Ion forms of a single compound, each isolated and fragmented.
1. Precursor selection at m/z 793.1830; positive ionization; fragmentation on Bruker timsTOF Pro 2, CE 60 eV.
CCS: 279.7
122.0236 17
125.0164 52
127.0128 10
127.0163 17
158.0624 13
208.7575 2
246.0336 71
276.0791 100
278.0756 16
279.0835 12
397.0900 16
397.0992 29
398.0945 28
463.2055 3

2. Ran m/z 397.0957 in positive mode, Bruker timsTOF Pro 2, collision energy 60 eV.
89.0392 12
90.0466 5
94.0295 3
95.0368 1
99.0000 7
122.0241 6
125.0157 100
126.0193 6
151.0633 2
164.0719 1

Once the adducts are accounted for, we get 396.0879 from 793.1830 as [2M+H]+; 396.0884 from 397.0957 as [M+H]+.
Formula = C21H17ClN2O4
Fragments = from the [2M+H]+ precursor, 125.0164 C7H6Cl+; 122.0236 C6H4NO2+
Smiles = O=C(Nc1cccc2c1OCCO2)c1ccc(=O)n(Cc2ccccc2Cl)c1
Name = 1-[(2-chlorophenyl)methyl]-N-(2,3-dihydro-1,4-benzodioxin-5-yl)-6-oxo-1,6-dihydropyridine-3-carboxamide
